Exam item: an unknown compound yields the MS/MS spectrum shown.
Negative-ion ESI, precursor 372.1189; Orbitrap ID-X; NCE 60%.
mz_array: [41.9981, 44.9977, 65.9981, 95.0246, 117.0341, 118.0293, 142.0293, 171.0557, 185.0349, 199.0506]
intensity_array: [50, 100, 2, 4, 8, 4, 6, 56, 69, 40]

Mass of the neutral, [M+HCOO]- basis: 372.1189 - 44.9982 = 327.1207 Da
We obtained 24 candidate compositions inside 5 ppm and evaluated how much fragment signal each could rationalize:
C18H18FN3S +0.5 ppm, 100%
C11H18N7O3P -0.5 ppm, 100%
C17H17N3O4 -3.7 ppm, 100%
C13H13N9O2 +4.5 ppm, 100%
Spectrum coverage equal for C17H17N3O4 and C13H13N9O2. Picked C17H17N3O4, -3.7 ppm, RDBE 11.
Product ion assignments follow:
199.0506 C11H7N2O2-, loss of C7H11NO4
185.0349 C10H5N2O2-, loss of C8H13NO4
171.0557 C10H7N2O-, loss of C8H11NO5
41.9981 CNO-, loss of C17H18N2O5; cyanate
Substructures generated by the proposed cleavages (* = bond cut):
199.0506 *Cn1cnc2c(oc3ccccc32)c1=O
185.0349 *n1cnc2c(oc3ccccc32)c1=O
Note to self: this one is c12ccccc1oc1c(=O)n(CC(=O)NC3CCOCC3)cnc12, C17H17N3O4.
